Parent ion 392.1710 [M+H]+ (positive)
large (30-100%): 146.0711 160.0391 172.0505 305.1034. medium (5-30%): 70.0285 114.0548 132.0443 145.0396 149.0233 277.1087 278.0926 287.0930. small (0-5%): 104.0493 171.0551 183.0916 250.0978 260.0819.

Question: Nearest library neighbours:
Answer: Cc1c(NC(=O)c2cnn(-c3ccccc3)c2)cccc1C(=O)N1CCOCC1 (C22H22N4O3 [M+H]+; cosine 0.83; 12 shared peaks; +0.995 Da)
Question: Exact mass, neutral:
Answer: 391.1644
Question: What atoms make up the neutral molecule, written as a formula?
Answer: C21H21N5O3
Question: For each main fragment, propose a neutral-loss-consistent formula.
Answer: 305.1034 C17H13N4O2+, 277.1087 C16H13N4O+, 172.0505 C9H6N3O+, 160.0391 C9H6NO2+, 146.0711 C8H8N3+
Question: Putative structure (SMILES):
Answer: Cc1c(NC(=O)c2ccc(-n3cnnc3)cc2)cccc1C(=O)N1CCOCC1
Question: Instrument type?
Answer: Orbitrap ID-X
Question: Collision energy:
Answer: 45% (normalized)
